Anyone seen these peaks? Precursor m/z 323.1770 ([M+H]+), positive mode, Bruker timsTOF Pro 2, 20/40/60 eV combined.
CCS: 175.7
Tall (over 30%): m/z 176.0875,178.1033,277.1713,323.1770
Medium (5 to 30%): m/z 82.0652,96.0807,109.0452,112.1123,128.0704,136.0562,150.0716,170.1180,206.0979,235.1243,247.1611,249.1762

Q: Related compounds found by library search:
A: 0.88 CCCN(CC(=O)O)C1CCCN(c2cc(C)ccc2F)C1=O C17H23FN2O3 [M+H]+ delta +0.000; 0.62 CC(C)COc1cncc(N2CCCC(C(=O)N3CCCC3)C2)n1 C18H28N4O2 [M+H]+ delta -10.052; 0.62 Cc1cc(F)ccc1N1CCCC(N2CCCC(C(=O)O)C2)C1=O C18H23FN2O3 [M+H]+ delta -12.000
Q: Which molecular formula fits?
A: C17H23FN2O3
Q: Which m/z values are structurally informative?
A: 109.0452 = fluorobenzyl
Q: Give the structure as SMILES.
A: CCCN(CC(=O)O)C1CCCN(c2ccc(F)cc2C)C1=O
